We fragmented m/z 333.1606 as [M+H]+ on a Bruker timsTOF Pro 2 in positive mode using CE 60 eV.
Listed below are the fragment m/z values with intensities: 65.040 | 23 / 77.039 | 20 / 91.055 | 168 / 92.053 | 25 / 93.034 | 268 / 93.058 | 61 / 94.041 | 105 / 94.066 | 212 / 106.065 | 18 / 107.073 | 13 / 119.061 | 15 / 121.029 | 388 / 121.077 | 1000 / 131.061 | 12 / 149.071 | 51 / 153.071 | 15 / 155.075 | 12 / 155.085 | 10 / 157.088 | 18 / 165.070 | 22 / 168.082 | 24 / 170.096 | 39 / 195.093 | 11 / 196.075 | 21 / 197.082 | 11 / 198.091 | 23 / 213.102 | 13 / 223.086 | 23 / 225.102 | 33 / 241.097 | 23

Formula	C21H20N2O2
Smiles	Cc1cncc(CNC(=O)c2cccc(OCc3ccccc3)c2)c1
Name	3-(benzyloxy)-N-[(5-methylpyridin-3-yl)methyl]benzamide
